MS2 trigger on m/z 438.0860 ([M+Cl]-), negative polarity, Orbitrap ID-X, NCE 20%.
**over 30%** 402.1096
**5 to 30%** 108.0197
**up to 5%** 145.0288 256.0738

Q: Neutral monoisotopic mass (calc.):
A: 403.1168
Q: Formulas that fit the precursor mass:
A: C22H17N3O5 (-0.6 ppm), C10H17F4N9O2S (+1.0 ppm), C15H23ClN5O4P (-2.5 ppm); 83 CHNOPSFCl formulas within 5 ppm
Q: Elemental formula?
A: C22H17N3O5
Q: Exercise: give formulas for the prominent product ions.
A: 402.1096 C22H16N3O5-, 145.0288 C9H5O2-, 108.0197 C4H2N3O-
Q: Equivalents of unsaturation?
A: 16
Q: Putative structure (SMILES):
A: O=C(Nc1cnn(CC2COc3ccccc3O2)c1)c1cc(=O)c2ccccc2o1
